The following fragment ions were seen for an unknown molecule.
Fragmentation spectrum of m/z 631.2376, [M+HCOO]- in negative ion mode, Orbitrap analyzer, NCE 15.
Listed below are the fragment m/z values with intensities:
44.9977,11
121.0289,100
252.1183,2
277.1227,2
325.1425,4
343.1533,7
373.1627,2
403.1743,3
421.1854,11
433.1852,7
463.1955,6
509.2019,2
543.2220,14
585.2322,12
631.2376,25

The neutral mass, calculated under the [M+HCOO]- assumption, is 631.2376 - 44.9982 = 586.2394 Da.
Q: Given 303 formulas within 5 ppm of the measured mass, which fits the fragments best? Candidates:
C31H35ClN8S 0.0 ppm, 100%
C24H34F3N8O4P +0.2 ppm, 100%
C31H38O11 -3.4 ppm, 97%
Rather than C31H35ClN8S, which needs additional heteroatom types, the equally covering C31H38O11 is selected (-3.4 ppm, RDBE 13).
Fragment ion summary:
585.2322 C31H37O11-, loss of formic acid from the adduct (CH2O2)
543.2220 C29H35O10-, loss of C3H4O3
421.1854 C22H29O8-, loss of C10H10O5
121.0289 C7H5O2-, loss of C25H34O11
44.9977 CHO2-, loss of C31H38O11
Classification: Prenol lipids / Diterpenoids
Detected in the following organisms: Taxus cuspidata, Taxus baccata and others
Which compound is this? Baccatin III, C31H38O11, SMILES CC(=O)OC1C(=O)C2(C)C(O)CC3OCC3(OC(C)=O)C2C(OC(=O)c2ccccc2)C2(O)CC(O)C(C)=C1C2(C)C.
